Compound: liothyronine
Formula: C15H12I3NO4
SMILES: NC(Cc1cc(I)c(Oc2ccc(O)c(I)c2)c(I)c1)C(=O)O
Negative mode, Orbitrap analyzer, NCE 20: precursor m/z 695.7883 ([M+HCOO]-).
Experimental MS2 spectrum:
major (> 30 %):
126.9043 [I-]	649.7806 [C15H11I3NO4-]
moderate (5–30 %):
632.7538 [C15H8I3O4-]	72.0085 [C2H2NO2-]	522.8762 [C15H11I2NO4-]
minor (≤ 5 %):
448.8517 [C13H7I2O2-]	477.8787 [C14H10I2NO2-]	576.7614 [C13H8I3O2-]
